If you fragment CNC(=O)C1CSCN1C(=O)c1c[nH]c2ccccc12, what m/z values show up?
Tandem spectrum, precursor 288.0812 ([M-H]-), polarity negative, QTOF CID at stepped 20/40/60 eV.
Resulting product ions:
strong (>30%): 99.057 [C4H7N2O-] 116.051 [C8H6N-] 288.082 [C14H14N3O2S-]
medium (5-30%): 125.036 [C5H5N2O2-] 145.045 [C5H9N2OS-] 242.093 [C13H12N3O2-]
weak (<5%): 111.057 [C5H7N2O-] 141.047 [C9H5N2-]
Ion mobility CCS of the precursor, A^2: 166.7
